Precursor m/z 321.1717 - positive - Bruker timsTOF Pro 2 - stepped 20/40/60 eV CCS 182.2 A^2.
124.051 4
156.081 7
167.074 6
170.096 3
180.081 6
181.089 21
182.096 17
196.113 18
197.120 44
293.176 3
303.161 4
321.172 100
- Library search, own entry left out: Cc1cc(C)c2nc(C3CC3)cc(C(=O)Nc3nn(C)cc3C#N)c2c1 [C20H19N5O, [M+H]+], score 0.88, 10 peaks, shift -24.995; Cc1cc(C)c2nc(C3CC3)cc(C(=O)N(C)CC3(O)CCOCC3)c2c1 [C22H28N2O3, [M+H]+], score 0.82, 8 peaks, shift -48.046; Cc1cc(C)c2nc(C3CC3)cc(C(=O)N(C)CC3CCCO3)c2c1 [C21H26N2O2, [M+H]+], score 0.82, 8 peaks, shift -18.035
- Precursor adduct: [M+H]+
- Which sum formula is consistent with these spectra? C19H20N4O
- MS2 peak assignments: 303.161 C19H19N4+; 197.120 C14H15N+; 196.113 C14H14N+; 182.096 C13H12N+; 181.089 C13H11N+; 180.081 C13H10N+; 167.074 C12H9N+; 156.081 C11H10N+
- Functional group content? amide; benzene ring; pyridine; pyrazole
- Connectivity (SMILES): Cc1cc(C)c2nc(C3CC3)cc(C(=O)Nc3ccn(C)n3)c2c1
